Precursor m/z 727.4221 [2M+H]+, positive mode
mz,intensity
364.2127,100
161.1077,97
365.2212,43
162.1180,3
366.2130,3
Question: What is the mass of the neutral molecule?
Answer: 363.2059
Question: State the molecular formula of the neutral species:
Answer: C21H25N5O
Question: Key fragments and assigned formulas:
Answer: 364.2127 C21H26N5O+, 161.1077 C10H13N2+
Question: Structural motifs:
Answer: alcohol, benzene ring, pyridine, pyrrolidine, pyrazole
Question: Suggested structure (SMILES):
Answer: OCCn1nc(-c2ccccc2)cc1NCc1ccc(N2CCCC2)nc1
Question: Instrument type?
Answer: Bruker timsTOF Pro 2
Question: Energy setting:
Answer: stepped 20/40/60 eV
Question: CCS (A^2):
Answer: 263.9
